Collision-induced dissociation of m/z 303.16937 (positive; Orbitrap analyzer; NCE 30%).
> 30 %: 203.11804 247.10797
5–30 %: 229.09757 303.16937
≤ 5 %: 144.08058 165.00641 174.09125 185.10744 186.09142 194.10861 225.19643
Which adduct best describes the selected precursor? [M+H]+
Anyone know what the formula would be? C17H22N2O3
What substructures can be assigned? ketone, carbamate, pyridine, piperidine
Tentative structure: CC(C)(C)OC(=O)N1CCC2(CC1)Cc1ncccc1C2=O
